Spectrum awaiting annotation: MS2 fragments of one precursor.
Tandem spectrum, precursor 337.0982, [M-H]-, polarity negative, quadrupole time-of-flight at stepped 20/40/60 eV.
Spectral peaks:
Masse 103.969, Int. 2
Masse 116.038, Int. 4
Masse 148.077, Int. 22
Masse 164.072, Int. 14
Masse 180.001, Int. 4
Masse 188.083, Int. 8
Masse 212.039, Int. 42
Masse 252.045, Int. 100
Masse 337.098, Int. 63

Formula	C14H18N4O4S
Smiles	CCCc1nnc(NS(=O)(=O)c2ccc(C(=O)N(C)C)cc2)o1
